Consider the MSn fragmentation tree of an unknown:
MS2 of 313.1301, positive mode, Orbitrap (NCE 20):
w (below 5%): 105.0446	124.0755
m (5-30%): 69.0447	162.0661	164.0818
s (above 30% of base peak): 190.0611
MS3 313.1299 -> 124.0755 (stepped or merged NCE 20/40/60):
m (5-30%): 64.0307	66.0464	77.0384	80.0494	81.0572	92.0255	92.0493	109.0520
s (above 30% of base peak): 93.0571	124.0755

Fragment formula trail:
C16H17N4O3+ -(C9H7N3O2)-> C7H10NO+
1. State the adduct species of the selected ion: [M+H]+
2. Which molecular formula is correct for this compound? C16H16N4O3
3. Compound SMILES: COc1ccc(NC(=O)c2cccn2Cc2noc(C)n2)cc1
